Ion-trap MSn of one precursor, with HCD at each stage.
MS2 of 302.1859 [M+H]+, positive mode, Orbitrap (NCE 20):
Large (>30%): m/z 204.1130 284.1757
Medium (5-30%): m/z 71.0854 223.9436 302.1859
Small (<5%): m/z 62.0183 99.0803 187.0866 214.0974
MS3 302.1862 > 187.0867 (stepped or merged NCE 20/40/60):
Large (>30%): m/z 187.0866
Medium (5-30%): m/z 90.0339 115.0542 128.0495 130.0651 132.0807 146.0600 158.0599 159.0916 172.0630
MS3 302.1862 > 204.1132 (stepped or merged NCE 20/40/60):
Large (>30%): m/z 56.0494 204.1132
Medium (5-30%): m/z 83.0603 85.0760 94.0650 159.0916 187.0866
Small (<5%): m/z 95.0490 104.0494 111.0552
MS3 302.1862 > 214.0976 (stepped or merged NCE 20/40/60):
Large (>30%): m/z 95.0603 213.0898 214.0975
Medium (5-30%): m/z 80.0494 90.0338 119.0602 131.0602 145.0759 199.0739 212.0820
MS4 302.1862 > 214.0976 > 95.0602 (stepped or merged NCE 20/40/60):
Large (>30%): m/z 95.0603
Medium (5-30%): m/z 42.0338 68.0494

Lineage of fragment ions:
C17H24N3O2+ -(C6H13NO)-> C11H11N2O+
C17H24N3O2+ -(C6H10O)-> C11H14N3O+
C17H24N3O2+ -(C5H12O)-> C12H12N3O+ -(C7H5NO)-> C5H7N2+
- Best-fit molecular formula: C17H23N3O2
- SMILES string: CCCC(C)C(=O)Nc1c(C)n(C)n(-c2ccccc2)c1=O
